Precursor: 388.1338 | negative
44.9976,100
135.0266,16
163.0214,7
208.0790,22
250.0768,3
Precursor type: [M+HCOO]-. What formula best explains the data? C18H21N3O2S. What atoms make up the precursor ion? C19H22N3O4S-. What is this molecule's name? N2,N2-DIMETHYL-N5-[(PYRIDIN-4-YL)METHYL]-4,5,6,7-TETRAHYDRO-1-BENZOTHIOPHENE-2,5-DICARBOXAMIDE. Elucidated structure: CN(C)C(=O)c1cc2c(s1)CCC(C(=O)NCc1ccncc1)C2. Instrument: Orbitrap ID-X. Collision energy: 60% (normalized).
